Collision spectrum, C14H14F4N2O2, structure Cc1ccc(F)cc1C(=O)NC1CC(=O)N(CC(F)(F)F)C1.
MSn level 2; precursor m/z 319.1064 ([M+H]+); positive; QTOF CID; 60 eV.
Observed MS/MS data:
83.0106 (int. 302) <C2H2F3+>, 91.0365 (int. 427), 96.0444 (int. 548) <C5H6NO+>, 109.0453 (int. 613) <C7H6F+>, 110.0218 (int. 999) <C3H3F3N+>, 138.0532 (int. 542) <C5H7F3N+>, 146.0416 (int. 726) <C6H6F2NO+>, 166.0478 (int. 332) <C6H7F3NO+>
